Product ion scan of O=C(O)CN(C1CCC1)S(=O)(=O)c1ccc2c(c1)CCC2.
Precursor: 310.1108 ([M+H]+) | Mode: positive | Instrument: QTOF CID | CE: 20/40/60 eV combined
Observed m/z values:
84.081	155
91.055	335
115.055	636
117.071	999
181.032	625
210.058	305
228.070	67
Collision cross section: 165.8
